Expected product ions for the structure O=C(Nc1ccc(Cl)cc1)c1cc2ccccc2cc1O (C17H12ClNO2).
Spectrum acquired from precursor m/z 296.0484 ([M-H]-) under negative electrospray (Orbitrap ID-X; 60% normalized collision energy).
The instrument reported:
>30%: [143.050]
5-30%: [115.055]
<5%: [126.011]
